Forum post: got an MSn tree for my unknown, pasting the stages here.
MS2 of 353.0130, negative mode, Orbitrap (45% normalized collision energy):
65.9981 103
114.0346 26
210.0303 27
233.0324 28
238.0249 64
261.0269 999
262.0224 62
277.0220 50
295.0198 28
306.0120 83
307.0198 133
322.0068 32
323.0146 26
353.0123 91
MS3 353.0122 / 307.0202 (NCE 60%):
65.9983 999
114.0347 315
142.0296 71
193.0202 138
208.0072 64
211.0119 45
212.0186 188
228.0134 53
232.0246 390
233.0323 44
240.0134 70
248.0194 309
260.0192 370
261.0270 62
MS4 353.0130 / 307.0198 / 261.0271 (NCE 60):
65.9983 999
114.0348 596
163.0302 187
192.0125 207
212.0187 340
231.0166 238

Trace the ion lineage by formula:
C13H4F3N4O5-, minus NO2 gives C13H4F3N3O3-, minus NO2 gives C13H4F3N2O-
{"adduct": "[M-H]-", "formula": "C13H5F3N4O5", "name": "SynuClean-D", "smiles": "N#Cc1c(C(F)(F)F)c([N+](=O)[O-])c(-c2cccc([N+](=O)[O-])c2)[nH]c1=O"}
